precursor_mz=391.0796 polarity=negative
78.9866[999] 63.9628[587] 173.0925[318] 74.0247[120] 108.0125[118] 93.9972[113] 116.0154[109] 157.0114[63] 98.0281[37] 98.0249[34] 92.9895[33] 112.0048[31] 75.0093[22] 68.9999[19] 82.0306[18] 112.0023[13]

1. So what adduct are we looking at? [M-H]-
2. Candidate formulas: C18H17F5O2S (-0.2 ppm), C11H22Cl2N4O7 (+0.8 ppm), C12H19F3N2O7S (+0.9 ppm), C13H18F2N6O2S2 (-8.2 ppm), C16H19F2O7P (+8.2 ppm); 196 CHNOPSFCl formulas within 10 ppm
3. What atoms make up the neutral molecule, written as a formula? C12H19F3N2O7S
4. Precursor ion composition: C12H18F3N2O7S-
5. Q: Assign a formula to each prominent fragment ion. 116.0154 C4H3FNO2-; 108.0125 C2H6NO2S-; 98.0249 C4H4NO2-; 93.9972 CH4NO2S-; 92.9895 CH3NO2S-; 78.9866 CH3O2S-; 74.0247 C2H4NO2-; 63.9628 O2S-
6. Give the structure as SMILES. CS(=O)(=O)N(CC(=O)O)CC1CN(C(=O)COCC(F)(F)F)CCO1
7. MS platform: Bruker timsTOF Pro 2
8. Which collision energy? 60 eV
9. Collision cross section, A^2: 176.9
